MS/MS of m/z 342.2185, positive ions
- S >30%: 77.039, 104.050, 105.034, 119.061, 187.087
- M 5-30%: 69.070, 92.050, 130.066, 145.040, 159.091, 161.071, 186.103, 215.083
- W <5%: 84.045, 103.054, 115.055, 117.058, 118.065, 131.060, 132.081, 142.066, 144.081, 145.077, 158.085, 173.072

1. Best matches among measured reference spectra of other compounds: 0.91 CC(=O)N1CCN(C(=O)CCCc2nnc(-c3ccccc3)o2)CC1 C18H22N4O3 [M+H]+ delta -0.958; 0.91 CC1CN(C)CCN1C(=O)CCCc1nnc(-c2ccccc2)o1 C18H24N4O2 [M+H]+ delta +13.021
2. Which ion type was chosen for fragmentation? [M+H]+
3. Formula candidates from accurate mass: C18H32NO3P (-2.2 ppm), C20H27N3O2 (+2.6 ppm), C12H32ClN7S (-4.7 ppm), C16H33ClFNO3 (-6.1 ppm); 29 CHNOPSFCl formulas within 10 ppm
4. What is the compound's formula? C20H27N3O2
5. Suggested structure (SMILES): O=C(CCCc1nnc(-c2ccccc2)o1)NC1CCCCCCC1
6. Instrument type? Bruker timsTOF Pro 2
7. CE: 60 eV
8. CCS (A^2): 195.0
